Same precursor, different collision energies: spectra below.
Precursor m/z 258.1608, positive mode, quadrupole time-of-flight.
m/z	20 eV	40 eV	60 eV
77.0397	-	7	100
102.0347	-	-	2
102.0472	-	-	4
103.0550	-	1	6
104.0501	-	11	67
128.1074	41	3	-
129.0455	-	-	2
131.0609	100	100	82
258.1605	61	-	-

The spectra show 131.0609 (C8H7N2+) as the strongest signal at low energy, with 77.0397 (C6H5+) taking its place at high energy.
1. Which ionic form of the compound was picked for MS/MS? [M+H]+
2. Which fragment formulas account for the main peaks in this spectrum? 131.0609 C8H7N2+; 128.1074 C7H14NO+; 77.0397 C6H5+
3. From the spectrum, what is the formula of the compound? C15H19N3O
4. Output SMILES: c1ccc2c(CN3CCOCC34CCC4)n[nH]c2c1
